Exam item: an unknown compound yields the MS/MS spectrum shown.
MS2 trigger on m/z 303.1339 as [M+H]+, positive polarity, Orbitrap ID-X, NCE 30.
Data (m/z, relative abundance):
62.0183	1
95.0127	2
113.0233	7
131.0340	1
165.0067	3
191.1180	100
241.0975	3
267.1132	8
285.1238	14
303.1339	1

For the [M+H]+ case the neutral comes to 303.1339 - 1.0073 = 302.1266 Da.
There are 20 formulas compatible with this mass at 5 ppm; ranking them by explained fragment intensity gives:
C16H18N2O4 -0.1 ppm, 91%
C14H20F2N2OS +0.6 ppm, 88%
C8H20ClFN6O3 -1.1 ppm, 84%
Flag: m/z 241.0975 has no C14H20F2N2OS-derived formula; C16H18N2O4 gives C14H13N2O2+.
Assigned: C16H18N2O4; ppm error -0.1; rings + double bonds 9.
The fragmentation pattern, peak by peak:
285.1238 C16H17N2O3+, loss of water (H2O)
267.1132 C16H15N2O2+, loss of two waters (H4O2)
241.0975 C14H13N2O2+, loss of C2H6O2
191.1180 C11H15N2O+, loss of C5H4O3
113.0233 C5H5O3+, loss of C11H14N2O
So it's O=C1CCCCN1c1cccc(NC(=O)C2(C(=O)O)CC2)c1, which fits C16H18N2O4.
